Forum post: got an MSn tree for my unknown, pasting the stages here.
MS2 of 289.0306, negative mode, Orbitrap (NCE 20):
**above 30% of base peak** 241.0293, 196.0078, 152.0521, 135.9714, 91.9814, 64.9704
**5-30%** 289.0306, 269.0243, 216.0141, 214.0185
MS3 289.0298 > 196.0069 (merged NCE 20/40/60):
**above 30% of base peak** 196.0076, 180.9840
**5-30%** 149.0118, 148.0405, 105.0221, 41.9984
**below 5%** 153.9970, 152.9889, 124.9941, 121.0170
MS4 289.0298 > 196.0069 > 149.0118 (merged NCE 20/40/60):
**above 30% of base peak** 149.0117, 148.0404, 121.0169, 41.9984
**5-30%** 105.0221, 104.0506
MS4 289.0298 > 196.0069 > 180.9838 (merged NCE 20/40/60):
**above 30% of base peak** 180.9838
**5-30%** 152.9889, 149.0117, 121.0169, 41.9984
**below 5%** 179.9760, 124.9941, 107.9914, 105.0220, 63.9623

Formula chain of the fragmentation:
C10H10FN2O5S- -(C2H4FNO2)-> C8H6NO3S- -(CH3S)-> C7H3NO3-
C10H10FN2O5S- -(C2H4FNO2)-> C8H6NO3S- -(CH3)-> C7H3NO3S-
adduct: [M-H]-
formula: C10H11FN2O5S
smiles: CC(=O)Nc1ccc(S(=O)(=O)NCC(=O)O)c(F)c1
